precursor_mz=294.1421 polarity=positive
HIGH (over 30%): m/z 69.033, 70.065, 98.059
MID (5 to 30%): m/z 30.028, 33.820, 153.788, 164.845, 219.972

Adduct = [M+H]+
Formula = C12H18F3N3O2
Fragments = 98.059 C5H8NO+; 70.065 C4H8N+; 69.033 C4H5O+
Smiles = NC1CCC(C(F)(F)F)N(C(=O)CN2CCCC2=O)C1
Name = 1-{2-[5-amino-2-(trifluoromethyl)piperidin-1-yl]-2-oxoethyl}pyrrolidin-2-one
Instrument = Bruker timsTOF Pro 2
Collision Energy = 40 eV
Ccs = 152.2
